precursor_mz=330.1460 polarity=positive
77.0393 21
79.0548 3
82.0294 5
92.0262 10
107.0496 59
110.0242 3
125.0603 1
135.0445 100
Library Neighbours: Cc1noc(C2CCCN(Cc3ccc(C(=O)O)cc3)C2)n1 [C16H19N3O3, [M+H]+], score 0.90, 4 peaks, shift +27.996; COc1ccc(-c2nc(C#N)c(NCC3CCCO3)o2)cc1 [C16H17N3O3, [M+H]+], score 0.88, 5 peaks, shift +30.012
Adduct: [M+H]+
Formula: C17H19N3O4
Smiles: COc1cccc(C(=O)N2CCN(C(=O)c3conc3C)CC2)c1
Instrument: Bruker timsTOF Pro 2
Collision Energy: 40 eV
Ccs: 183.7
